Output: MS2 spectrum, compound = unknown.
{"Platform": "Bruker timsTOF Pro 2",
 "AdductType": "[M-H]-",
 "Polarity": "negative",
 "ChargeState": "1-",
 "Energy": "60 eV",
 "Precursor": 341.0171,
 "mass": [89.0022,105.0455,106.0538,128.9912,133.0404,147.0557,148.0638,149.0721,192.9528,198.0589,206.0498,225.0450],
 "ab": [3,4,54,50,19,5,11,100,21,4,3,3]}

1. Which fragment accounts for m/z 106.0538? C6H6N2-
2. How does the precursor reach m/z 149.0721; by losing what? C6H2ClFO2S
3. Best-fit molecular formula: C14H12ClFN2O3S
4. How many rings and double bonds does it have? 9
5. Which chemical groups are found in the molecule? amide; aniline nitrogen; sulfonamide; benzene ring; aryl fluoride; aryl chloride
6. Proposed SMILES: CC(=O)Nc1ccc(NS(=O)(=O)c2ccc(F)c(Cl)c2)cc1
